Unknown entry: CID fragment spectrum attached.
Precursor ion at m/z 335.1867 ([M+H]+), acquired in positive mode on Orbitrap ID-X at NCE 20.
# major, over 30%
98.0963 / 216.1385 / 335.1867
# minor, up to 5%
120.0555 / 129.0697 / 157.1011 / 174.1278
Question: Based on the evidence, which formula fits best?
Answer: C20H22N4O
Question: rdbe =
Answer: 12
Question: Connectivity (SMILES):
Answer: O=C(Cn1nnc2ccccc21)N1CCCCCC1c1ccccc1
